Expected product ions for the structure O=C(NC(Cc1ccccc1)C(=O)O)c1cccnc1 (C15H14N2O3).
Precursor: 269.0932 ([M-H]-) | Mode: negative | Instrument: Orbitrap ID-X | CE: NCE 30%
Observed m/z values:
* peak_mz:41.9979, relInt:0.61
* peak_mz:78.0342, relInt:0.03
* peak_mz:91.0546, relInt:0.39
* peak_mz:93.0450, relInt:0.06
* peak_mz:103.0293, relInt:0.04
* peak_mz:121.0399, relInt:1.00
* peak_mz:133.0399, relInt:0.37
* peak_mz:134.0477, relInt:0.18
* peak_mz:146.0605, relInt:0.03
* peak_mz:147.0443, relInt:0.09
* peak_mz:225.1024, relInt:0.60
* peak_mz:269.0926, relInt:0.04
